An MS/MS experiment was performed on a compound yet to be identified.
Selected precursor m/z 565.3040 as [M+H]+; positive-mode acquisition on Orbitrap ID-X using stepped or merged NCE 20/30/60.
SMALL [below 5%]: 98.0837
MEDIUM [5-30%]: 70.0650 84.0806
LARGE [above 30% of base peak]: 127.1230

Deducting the [M+H]+ adduct from the precursor gives 565.3040 - 1.0073 = 564.2967 Da.
Formula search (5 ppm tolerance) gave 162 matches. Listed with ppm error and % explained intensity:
C19H44N6O13 +0.2 ppm, 100%
C26H42Cl2N10 -0.7 ppm, 100%
C32H36N8O2 +1.1 ppm, 100%
The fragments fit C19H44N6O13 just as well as C32H36N8O2, but the true formula is C32H36N8O2 (+1.1 ppm, RDBE 19).
Top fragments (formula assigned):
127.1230 C7H15N2+, loss of C25H22N6O2
84.0806 C5H10N+, loss of C27H27N7O2
70.0650 C4H8N+, loss of C28H29N7O2
Which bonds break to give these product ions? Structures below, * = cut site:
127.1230 *CCN1CCN(C)CC1
84.0806 *CCN(C)CC*
Output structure Cc1cccc(Cn2nc(C3CC3)c3c(NC(=O)c4cnc5cc(OCCN6CCN(C)CC6)ccn45)cccc32)n1, formula C32H36N8O2.
Alternative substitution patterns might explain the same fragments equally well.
